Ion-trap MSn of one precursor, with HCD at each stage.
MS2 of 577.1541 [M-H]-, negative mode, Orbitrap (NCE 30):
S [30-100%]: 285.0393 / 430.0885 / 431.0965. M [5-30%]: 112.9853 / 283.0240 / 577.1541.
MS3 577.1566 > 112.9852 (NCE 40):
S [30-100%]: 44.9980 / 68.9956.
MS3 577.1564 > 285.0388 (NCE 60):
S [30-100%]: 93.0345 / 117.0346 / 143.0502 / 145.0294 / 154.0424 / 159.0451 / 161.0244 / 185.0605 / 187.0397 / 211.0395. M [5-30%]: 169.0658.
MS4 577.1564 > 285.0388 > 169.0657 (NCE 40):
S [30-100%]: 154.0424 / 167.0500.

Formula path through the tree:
C27H29O14- -(C12H20O8)-> C15H9O6-
- MolecularFormula: C27H30O14
- Assign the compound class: Flavonoid glycosides
- Metabolite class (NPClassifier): Shikimates and Phenylpropanoids / Flavonoids / Flavonols
- Canonical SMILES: CC1OC(Oc2cc(O)c3c(=O)c(OC4OC(C)C(O)C(O)C4O)c(-c4ccc(O)cc4)oc3c2)C(O)C(O)C1O
- Annotated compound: Kaempferitrin
